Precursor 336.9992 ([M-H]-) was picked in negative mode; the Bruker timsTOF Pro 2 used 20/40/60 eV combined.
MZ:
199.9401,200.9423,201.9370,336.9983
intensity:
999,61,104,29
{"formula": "C13H11ClN4OS2", "precursor_ion": "C13H10ClN4OS2-", "fragments": "199.9401 C7H3ClNS2-", "smiles": "O=C(NCCn1ccnc1)c1cnc(-c2ccc(Cl)s2)s1"}
